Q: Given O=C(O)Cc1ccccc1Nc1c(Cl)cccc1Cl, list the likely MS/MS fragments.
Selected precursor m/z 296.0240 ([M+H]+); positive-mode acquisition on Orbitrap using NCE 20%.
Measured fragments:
m/e       INTENSITY
215.0492  100
250.0179  68
214.0417  11
278.0130  8
